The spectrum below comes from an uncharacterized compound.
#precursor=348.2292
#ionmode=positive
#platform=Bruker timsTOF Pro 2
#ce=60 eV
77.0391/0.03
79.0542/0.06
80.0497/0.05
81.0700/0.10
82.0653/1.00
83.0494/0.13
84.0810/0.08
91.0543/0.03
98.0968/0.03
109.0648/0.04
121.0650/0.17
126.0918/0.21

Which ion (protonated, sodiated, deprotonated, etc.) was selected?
[M+H]+
What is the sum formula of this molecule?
C19H29N3O3
Give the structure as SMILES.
COc1ccc(CCC(C)NC(=O)N2CCC(CC(N)=O)CC2)cc1
